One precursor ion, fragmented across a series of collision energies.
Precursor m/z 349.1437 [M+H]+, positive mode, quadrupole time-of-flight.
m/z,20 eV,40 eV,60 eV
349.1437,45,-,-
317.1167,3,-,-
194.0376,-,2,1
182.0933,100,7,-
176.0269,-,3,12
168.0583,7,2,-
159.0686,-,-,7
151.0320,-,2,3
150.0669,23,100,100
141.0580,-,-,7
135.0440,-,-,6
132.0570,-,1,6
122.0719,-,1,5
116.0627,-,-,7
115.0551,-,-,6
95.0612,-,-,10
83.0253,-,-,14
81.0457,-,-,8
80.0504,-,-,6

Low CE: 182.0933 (C8H12N3O2+) most intense. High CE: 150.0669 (C7H8N3O+) most intense.
Peak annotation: 182.0933 C8H12N3O2+; 176.0269 C10H7ClN+; 150.0669 C7H8N3O+; 83.0253 C3H3N2O+. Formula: C17H21ClN4O2. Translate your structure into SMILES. COCCc1cc(NC(=O)N2CCc3cc(Cl)ccc3C2)n(C)n1.
